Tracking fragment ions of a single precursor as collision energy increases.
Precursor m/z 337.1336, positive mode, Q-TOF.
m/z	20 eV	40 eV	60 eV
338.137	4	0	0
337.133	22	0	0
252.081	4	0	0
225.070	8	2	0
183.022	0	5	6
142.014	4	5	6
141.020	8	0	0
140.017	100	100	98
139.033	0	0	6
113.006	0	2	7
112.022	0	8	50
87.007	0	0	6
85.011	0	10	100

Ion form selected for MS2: [M+H]+. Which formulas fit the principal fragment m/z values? 140.017 C6H6NOS+, 112.022 C5H6NS+. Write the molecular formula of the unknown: C15H20N4O3S. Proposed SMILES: CCc1ncsc1C(=O)N1CCOCC1c1nnc(C(C)C)o1. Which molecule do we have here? 4-(4-ethyl-1,3-thiazole-5-carbonyl)-3-[5-(propan-2-yl)-1,3,4-oxadiazol-2-yl]morpholine.
